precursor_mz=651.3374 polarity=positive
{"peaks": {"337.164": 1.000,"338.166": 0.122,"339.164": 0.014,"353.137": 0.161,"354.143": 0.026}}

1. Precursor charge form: [2M+Na]+
2. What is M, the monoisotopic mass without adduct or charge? 314.1743
3. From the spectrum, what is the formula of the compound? C17H22N4O2
4. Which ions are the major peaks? 337.164 C17H22N4NaO2+
5. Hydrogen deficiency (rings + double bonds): 9
6. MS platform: Bruker timsTOF Pro 2
7. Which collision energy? 20 eV
8. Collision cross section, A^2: 243.5
